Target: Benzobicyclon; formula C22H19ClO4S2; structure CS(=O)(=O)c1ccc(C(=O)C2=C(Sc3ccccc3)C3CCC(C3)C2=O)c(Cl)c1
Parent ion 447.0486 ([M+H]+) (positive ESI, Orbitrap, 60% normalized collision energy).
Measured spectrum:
[79.0542] 0.02
[109.0107] 0.09
[154.9896] 0.09
[173.0423] 0.04
[183.0264] 0.03
[187.0214] 0.04
[201.0371] 0.29
[211.0324] 0.02
[213.0375] 0.04
[216.9722] 0.04
[222.0678] 0.02
[229.0322] 1.00
[251.0376] 0.07
[257.0633] 0.26
[349.0533] 0.10
